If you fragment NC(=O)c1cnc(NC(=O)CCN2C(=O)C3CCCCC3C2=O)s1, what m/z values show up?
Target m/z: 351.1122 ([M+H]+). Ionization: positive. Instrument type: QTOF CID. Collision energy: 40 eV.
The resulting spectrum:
over 30%: 154.0868 [C8H12NO2+] 166.0870 [C9H12NO2+] 208.0971 [C11H14NO3+] | 5 to 30%: 81.0701 [C6H9+] 95.0494 [C6H7O+] 110.0968 [C7H12N+] 144.0231 [C4H6N3OS+] 180.1024 [C10H14NO2+]
